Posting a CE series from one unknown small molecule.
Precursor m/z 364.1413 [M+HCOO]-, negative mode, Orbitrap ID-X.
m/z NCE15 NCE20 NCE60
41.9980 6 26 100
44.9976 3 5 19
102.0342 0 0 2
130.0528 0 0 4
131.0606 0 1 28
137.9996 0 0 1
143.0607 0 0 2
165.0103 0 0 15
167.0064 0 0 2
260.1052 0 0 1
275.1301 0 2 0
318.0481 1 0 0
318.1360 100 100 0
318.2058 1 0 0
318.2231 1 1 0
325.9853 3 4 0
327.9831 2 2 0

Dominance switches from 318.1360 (C18H16N5O-) to 41.9980 (CNO-) across the collision energy range.
1. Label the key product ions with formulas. 318.1360 C18H16N5O-; 131.0606 C8H7N2-; 41.9980 CNO-
2. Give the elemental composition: C18H17N5O
3. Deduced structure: Cc1nc2ccccc2n1Cc1nc2ccccc2n1CC(N)=O
